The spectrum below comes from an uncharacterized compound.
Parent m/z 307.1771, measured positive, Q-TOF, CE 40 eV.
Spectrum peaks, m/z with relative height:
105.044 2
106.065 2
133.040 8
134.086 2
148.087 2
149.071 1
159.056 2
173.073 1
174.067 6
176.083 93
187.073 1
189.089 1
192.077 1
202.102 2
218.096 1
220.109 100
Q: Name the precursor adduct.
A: [M+H]+
Q: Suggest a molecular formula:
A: C15H22N4O3
Q: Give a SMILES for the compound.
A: Cc1nc(N2CCOCC2)ccc1NC(=O)N1CCOCC1
